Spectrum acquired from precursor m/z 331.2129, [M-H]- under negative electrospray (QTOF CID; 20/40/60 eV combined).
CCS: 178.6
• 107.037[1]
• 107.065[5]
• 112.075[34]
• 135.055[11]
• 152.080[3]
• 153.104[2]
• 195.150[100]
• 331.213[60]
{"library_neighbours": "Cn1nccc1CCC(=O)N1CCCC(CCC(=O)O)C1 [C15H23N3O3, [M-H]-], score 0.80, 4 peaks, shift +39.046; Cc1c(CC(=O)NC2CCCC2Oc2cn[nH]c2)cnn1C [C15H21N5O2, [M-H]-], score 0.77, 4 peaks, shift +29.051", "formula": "C18H28N4O2", "fragments": "195.150 C11H19N2O-, 135.055 C7H7N2O-, 112.075 C6H10NO-", "smiles": "Cc1n[nH]c(C)c1CC(=O)N1CCCC(NC(=O)C2CCCC2)C1"}
